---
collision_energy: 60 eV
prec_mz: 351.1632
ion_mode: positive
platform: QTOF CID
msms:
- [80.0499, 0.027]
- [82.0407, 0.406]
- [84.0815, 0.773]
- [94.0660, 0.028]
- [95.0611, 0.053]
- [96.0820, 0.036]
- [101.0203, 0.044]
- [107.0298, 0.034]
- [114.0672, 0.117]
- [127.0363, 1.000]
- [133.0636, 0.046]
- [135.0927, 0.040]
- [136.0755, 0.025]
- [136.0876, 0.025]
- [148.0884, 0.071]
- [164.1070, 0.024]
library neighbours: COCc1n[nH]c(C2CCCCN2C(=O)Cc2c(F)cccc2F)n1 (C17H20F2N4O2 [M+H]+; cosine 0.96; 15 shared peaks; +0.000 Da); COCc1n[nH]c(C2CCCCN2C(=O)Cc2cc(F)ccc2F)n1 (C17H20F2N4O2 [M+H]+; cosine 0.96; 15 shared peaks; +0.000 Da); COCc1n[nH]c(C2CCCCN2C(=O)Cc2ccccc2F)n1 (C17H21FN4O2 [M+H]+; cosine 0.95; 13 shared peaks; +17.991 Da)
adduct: [M+H]+
formula: C17H20F2N4O2
fragments: 127.0363 C7H5F2+; 114.0672 C4H8N3O+; 84.0815 C5H10N+
smiles: COCc1n[nH]c(C2CCCCN2C(=O)Cc2ccc(F)cc2F)n1
